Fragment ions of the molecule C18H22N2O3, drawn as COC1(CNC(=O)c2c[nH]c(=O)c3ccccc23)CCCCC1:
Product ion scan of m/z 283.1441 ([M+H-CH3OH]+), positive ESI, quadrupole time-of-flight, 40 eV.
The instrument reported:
89.0406 ... 3
95.0862 ... 26
112.1125 ... 7
116.0489 ... 3
128.0509 ... 4
144.0446 ... 28
172.0400 ... 100
189.0639 ... 6
